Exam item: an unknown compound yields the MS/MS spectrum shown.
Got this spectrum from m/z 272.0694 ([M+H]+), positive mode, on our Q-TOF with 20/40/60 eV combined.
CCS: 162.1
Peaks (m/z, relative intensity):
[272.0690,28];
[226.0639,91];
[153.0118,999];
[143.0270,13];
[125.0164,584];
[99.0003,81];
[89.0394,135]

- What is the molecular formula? C12H14ClNO4
- Which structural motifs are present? carboxylic acid; amide; alcohol; benzene ring; aryl chloride
- Resolved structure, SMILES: Cc1cc(Cl)cc(C(=O)NCC(C)(O)C(=O)O)c1
- What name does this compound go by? 3-[(3-chloro-5-methylphenyl)formamido]-2-hydroxy-2-methylpropanoic acid
